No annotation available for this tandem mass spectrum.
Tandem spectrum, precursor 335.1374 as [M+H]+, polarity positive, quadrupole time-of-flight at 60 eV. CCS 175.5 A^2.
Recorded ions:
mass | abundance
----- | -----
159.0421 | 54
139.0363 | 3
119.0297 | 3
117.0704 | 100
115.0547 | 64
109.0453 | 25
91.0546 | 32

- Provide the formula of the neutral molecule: C18H17F3N2O
- Annotation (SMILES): O=C(NCc1ccc(C(F)(F)F)cc1)NC1CCc2ccccc21
